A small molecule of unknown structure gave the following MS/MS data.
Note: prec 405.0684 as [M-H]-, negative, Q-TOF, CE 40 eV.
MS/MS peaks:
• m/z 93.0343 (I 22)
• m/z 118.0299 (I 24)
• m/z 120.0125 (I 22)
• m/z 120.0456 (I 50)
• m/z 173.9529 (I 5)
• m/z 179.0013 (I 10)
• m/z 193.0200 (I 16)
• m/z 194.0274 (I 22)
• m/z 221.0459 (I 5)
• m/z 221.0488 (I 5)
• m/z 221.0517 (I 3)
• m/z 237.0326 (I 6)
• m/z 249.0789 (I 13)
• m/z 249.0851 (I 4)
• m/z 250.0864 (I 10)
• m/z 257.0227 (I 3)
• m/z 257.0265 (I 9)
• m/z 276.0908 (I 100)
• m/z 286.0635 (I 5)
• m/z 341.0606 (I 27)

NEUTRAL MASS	406.0754
PRECURSOR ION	C19H18ClN2O4S-
FRAGMENTS	341.0606 C17H13N2O4S-, 250.0864 C16H12NO2-, 194.0274 C9H8NO2S-, 173.9529 C6H3ClO2S-, 120.0456 C7H6NO-, 120.0125 C3H6NO2S-, 118.0299 C7H4NO-, 93.0343 C6H5O-
FORMULA	C19H19ClN2O4S
RDBE	11
GROUPS	amide; sulfonamide; benzene ring; aryl chloride
SMILES	O=C(NC1CCOc2ccccc21)c1ccc(Cl)c(S(=O)(=O)NC2CC2)c1
